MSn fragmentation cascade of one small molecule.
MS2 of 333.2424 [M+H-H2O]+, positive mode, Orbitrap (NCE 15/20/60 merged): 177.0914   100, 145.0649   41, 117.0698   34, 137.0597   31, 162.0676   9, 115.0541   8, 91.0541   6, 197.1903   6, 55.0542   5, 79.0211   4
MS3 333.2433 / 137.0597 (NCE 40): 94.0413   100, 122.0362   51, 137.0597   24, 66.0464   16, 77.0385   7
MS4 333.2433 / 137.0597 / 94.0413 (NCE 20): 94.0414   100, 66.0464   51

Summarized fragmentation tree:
C21H33O3+, minus C13H24O gives C8H9O2+, minus C2H3O gives C6H6O+
{"formula": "C21H34O4", "class": "Methoxyphenols", "np_class": "Polyketides / Aromatic polyketides / Catechols with side chains", "smiles": "C(O)(CCCCCCCCC)CC(=O)CCc1ccc(O)c(OC)c1", "name": "10-Gingerol"}
